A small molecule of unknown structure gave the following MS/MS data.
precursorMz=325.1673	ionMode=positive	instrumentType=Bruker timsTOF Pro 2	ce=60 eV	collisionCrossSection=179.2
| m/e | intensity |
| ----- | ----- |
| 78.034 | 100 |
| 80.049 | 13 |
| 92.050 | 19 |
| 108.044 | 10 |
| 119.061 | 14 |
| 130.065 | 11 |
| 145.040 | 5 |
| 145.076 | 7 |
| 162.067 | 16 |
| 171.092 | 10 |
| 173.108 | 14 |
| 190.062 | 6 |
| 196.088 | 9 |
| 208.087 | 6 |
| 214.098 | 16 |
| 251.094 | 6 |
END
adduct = [M+H]+
formula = C18H20N4O2
name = N-[5-carbamoyl-2-(piperidin-1-yl)phenyl]pyridine-2-carboxamide
smiles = NC(=O)c1ccc(N2CCCCC2)c(NC(=O)c2ccccn2)c1
